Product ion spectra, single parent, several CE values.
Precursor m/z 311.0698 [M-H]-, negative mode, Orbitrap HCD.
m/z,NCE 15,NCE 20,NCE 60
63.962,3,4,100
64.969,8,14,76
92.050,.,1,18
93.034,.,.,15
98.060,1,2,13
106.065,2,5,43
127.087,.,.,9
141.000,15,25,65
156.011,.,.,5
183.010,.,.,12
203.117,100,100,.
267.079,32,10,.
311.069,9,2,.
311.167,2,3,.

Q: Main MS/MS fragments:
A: 267.079 C12H15N2O3S-; 141.000 C6H5O2S-; 98.060 C5H8NO-; 93.034 C6H5O-; 92.050 C6H6N-; 64.969 HO2S-; 63.962 O2S-
Q: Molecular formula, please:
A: C13H16N2O5S
Q: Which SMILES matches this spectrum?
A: CNC(=O)C1CCCN1S(=O)(=O)c1ccccc1C(=O)O
